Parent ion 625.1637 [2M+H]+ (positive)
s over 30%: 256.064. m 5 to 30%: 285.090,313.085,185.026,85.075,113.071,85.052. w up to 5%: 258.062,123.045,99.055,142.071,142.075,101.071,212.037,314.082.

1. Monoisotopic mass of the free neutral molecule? 312.0780
2. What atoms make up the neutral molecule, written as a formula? C13H16N2O5S
3. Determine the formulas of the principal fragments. 313.085 C13H17N2O5S+, 285.090 C12H17N2O4S+, 256.064 C11H14NO4S+, 185.026 C8H9O3S+, 113.071 C5H9N2O+, 85.075 C4H9N2+
4. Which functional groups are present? amide; lactam; sulfone; benzene ring; piperazine
5. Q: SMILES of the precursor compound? S(C)(=O)(=O)c1cccc(OCC(=O)N2CCNC(=O)C2)c1
6. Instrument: Bruker timsTOF Pro 2
7. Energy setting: 60 eV
8. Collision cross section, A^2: 223.3
